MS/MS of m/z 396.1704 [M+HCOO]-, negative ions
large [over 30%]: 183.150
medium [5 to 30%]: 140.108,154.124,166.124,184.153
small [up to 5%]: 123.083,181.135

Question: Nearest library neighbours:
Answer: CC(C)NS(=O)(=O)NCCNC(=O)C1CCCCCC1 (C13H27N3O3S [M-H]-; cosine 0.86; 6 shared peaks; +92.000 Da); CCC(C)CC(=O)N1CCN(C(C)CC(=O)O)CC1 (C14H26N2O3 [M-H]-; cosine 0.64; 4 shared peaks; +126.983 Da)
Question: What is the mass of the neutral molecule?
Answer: 351.1714
Question: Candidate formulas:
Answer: C16H25N5O2S (-2.0 ppm), C16H31ClNO3P (-2.3 ppm), C18H26ClN3O2 (+2.4 ppm), C14H19F2N9 (-2.7 ppm), C14H24F3N5S (+5.0 ppm); 41 CHNOPSFCl formulas within 10 ppm
Question: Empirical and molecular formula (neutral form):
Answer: C18H26ClN3O2
Question: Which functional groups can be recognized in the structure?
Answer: amide, urea, benzene ring, aryl chloride
Question: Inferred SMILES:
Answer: N(CCNC(=O)CC1CCCCC1)C(=O)NCc1ccc(Cl)cc1
Question: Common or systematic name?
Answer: N-[2-({[(4-chlorophenyl)methyl]carbamoyl}amino)ethyl]-2-cyclohexylacetamide
Question: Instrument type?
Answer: Bruker timsTOF Pro 2
Question: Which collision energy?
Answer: 60 eV
Question: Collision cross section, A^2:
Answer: 200.1
